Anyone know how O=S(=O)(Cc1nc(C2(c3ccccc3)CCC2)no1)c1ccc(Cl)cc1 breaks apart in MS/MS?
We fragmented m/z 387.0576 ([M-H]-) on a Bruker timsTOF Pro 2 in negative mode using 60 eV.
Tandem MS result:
Abundant (30-100%)	111.000 [C6H4Cl-], 174.963 [C6H4ClO2S-]
Less abundant (5-30%)	126.994
Low abundance (0-5%)	150.012, 213.973, 214.957
